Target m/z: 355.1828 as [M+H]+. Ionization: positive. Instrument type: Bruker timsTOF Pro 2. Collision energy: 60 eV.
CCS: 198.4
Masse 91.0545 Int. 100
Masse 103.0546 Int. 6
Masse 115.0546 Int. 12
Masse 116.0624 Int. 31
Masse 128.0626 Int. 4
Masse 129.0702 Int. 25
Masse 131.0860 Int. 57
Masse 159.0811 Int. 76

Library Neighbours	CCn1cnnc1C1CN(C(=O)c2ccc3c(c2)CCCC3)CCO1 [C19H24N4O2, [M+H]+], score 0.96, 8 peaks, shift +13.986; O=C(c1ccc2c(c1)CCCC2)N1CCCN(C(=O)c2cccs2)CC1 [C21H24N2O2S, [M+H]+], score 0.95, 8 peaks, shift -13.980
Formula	C21H23FN2O2
Diagnostic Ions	91.0545 = benzyl/tropylium
Smiles	O=C(Nc1cc(F)cc(N2CCOCC2)c1)c1ccc2c(c1)CCCC2
